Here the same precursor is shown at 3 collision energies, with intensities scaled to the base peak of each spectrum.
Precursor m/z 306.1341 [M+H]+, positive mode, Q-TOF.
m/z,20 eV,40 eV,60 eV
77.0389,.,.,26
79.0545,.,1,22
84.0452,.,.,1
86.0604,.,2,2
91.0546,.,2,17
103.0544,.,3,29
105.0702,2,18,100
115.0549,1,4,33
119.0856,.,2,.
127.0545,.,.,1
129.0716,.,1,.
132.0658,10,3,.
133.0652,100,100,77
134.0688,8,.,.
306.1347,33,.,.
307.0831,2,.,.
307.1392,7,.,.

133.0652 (C9H9O+) rules the low-energy spectrum, and 105.0702 (C8H9+) rules the high-energy one.
FORMULA	C16H19NO5
SMILES	O=C(O)C1CN(C(=O)CC2OCCc3ccccc32)CCO1
